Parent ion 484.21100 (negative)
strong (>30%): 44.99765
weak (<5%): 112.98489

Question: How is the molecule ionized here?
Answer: [M+HCOO]-
Question: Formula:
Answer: C22H26FN7O2
Question: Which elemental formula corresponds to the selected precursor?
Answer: C23H27FN7O4-
Question: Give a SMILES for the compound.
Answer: COc1ccc(CCNC(=O)N2CCN(Cc3nnnn3-c3cccc(F)c3)CC2)cc1
Question: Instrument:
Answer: Orbitrap ID-X
Question: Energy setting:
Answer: merged NCE 15/20/60
